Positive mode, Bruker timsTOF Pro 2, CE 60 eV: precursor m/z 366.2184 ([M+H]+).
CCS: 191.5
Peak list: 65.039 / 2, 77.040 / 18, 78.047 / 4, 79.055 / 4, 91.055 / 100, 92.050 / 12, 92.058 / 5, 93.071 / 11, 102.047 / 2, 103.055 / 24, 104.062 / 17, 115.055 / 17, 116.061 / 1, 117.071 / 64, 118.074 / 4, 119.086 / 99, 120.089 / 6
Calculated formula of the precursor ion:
C22H28N3O2+
Diagnostic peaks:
91.055 = benzyl/tropylium; 77.040 = phenyl
Formula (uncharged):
C22H27N3O2
Compound:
rac-2-[(4aR,7aS)-6-[(2-ethylphenyl)methyl]-octahydropyrrolo[3,4-b][1,4]oxazine-4-carbonyl]-3-methylpyridine
Annotated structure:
CCc1ccccc1CN1CC2OCCN(C(=O)c3ncccc3C)C2C1
